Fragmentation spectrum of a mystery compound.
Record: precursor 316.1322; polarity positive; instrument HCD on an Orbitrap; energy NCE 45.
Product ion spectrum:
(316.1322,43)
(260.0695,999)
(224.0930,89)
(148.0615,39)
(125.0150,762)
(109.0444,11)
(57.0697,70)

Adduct [M+H]+ -> M = 316.1322 - 1.0073 = 315.1249 Da
Within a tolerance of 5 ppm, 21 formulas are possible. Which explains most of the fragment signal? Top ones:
C16H18ClN5 -0.5 ppm, 99%
C14H14FN7O +1.7 ppm, 100%
C11H15F2N7O2 -1.9 ppm, 100%
C10H19F2N3O6 +2.3 ppm, 59%
Equal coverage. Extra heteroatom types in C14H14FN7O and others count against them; C16H18ClN5 stands (-0.5 ppm, RDBE 10).
Here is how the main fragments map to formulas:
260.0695 C12H11ClN5+, loss of C4H8
224.0930 C12H10N5+, loss of C4H9Cl
148.0615 C6H6N5+, loss of C10H13Cl
125.0150 C7H6Cl+, loss of C9H13N5; chlorobenzyl
57.0697 C4H9+, loss of C12H10ClN5; butyl cation
It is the C16H18ClN5 compound drawn as CCC(C)Nc1ncnc2c1cnn2Cc1ccc(Cl)cc1.
